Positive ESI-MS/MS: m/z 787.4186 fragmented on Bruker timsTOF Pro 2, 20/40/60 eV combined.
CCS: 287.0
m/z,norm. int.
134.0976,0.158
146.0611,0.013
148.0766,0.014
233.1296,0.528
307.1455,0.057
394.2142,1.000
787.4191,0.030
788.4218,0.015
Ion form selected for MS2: [2M+H]+
Proposed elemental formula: C23H27N3O3
Q: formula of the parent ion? C46H55N6O6+
Can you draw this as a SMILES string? Cc1c(NCC(=O)N2c3ccccc3CC2C)cccc1C(=O)N1CCOCC1
